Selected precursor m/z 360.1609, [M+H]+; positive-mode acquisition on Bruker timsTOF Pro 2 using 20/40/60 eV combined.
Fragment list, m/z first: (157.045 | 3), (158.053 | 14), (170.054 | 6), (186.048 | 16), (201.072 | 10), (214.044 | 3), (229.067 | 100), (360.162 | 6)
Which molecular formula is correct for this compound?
C20H22FNO4
Structure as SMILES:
c1cc(-c2ccc(C(=O)N3CCOC(COC)C3)c(F)c2)ccc1OC
